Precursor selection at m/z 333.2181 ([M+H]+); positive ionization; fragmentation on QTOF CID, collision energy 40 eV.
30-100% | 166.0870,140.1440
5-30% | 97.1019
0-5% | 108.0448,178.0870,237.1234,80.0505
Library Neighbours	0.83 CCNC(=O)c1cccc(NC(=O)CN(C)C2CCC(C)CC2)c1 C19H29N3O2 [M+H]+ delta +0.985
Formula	C19H28N2O3
Precursor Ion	C19H29N2O3+
Fragments	166.0870 C9H12NO2+; 140.1440 C9H18N+; 97.1019 C7H13+
Smiles	O1CCCOc2ccc(NC(=O)CN(C)C3CCC(C)CC3)cc21
